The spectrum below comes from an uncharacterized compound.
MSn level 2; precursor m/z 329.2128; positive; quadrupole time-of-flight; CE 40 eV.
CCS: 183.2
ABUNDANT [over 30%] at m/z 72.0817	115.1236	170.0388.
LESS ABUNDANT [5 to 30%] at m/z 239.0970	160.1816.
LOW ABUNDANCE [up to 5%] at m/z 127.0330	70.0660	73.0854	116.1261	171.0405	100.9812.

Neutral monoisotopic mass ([M+H]+): 329.2128 - 1.0073 = 328.2055 Da
Formula: C14H28N6OS, +3.0 ppm, RDBE 4 (one of 22 candidates at 10 ppm).
Fragment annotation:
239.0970 C10H15N4OS+, loss of C4H14N2
170.0388 C6H8N3OS+, loss of C8H21N3
160.1816 C8H22N3+, loss of C6H7N3OS
127.0330 C5H7N2S+, loss of C9H22N4O
115.1236 C6H15N2+, loss of C8H14N4OS
72.0817 C4H10N+, loss of C10H19N5OS
70.0660 C4H8N+, loss of C10H21N5OS
Structural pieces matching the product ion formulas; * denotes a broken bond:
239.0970 *CCN(CC*)C(=O)Nc1nnc(C(C)C)s1
170.0388 *C(=O)Nc1nnc(C(C)C)s1
160.1816 *N(CCN(C)C)CCN(C)C
127.0330 *c1nnc(C(C)C)s1
Conclusion: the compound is CC(C)c1nnc(NC(=O)N(CCN(C)C)CCN(C)C)s1, formula C14H28N6OS.
